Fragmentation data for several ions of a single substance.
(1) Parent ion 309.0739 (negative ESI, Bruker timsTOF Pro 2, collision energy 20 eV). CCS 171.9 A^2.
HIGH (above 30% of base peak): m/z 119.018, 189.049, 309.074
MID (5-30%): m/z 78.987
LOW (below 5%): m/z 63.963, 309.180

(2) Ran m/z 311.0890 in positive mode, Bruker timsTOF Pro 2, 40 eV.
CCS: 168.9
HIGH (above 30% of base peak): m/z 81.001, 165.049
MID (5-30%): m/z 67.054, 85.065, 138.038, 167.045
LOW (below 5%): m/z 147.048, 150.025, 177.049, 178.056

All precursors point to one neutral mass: 310.0812 from 309.0739 as [M-H]-; 310.0817 from 311.0890 as [M+H]+.
Question: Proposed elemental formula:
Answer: C14H18N2O2S2
Question: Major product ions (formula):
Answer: from the [M-H]- precursor, 189.049 C10H9N2S-, 119.018 C4H7O2S-, 78.987 CH3O2S-
Question: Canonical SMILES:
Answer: Cc1ccc2sc(NC(C)C3(S(C)(=O)=O)CC3)nc2c1
